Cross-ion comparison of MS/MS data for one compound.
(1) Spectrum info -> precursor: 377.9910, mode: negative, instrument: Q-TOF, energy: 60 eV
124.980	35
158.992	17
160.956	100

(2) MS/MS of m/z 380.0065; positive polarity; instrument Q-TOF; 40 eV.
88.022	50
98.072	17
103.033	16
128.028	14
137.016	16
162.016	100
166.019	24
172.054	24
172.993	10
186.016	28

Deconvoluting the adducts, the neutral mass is 378.9983 from 377.9910 as [M-H]-; 378.9992 from 380.0065 as [M+H]+.
Which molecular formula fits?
C13H15Cl2N3O2S2
Main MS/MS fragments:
from the [M+H]+ precursor, 186.016 C6H8N3S2+, 172.993 C8H7Cl2+, 162.016 C4H8N3S2+, 137.016 C8H6Cl+, 128.028 C4H6N3S+
What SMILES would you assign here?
CCNc1nnc(SCC(O)COc2ccc(Cl)cc2Cl)s1
